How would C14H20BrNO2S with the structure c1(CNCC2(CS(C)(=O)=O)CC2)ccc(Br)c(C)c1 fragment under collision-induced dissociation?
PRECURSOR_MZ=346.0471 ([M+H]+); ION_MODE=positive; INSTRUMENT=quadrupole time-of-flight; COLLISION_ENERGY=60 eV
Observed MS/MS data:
s above 30% of base peak: 78.046	103.054	104.062	182.981
m 5-30%: 77.039
